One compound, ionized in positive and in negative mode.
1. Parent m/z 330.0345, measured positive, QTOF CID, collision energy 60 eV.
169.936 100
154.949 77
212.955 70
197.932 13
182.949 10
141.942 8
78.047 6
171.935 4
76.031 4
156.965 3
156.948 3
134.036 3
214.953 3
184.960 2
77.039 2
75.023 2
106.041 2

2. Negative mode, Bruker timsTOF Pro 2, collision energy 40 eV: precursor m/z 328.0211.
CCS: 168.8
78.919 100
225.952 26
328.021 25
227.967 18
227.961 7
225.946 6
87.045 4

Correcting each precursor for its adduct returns 329.0272 from 330.0345 as [M+H]+, 329.0284 from 328.0211 as [M-H]-.
Question: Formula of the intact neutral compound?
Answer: C13H16BrNO4
Question: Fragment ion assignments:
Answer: from the [M-H]- precursor, 227.967 C8H7BrNO2-, 225.952 C8H5BrNO2-, 87.045 C4H7O2-, 78.919 Br-
Question: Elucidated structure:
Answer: C(=O)(NCC(C)(C)C(=O)O)c1ccc(Br)cc1OC
